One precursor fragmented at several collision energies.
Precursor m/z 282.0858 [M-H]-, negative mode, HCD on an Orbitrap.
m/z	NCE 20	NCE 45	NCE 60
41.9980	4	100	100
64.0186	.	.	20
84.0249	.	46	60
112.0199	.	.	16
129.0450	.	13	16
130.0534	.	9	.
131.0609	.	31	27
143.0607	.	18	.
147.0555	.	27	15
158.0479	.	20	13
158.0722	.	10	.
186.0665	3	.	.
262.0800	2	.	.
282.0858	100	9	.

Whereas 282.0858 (C13H11F3N3O-) is the most intense fragment under gentle conditions, 41.9980 (CNO-) prevails under harsh ones.
Q: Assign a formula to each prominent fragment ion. 158.0479 C9H6N2O-; 143.0607 C9H7N2-; 131.0609 C8H7N2-; 129.0450 C8H5N2-; 112.0199 C5H3FNO-; 84.0249 C4H3FN-; 64.0186 C4H2N-; 41.9980 CNO-. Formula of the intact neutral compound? C13H12F3N3O. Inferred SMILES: O=C(Cc1c[nH]c2ncccc12)N1CC(C(F)(F)F)C1.
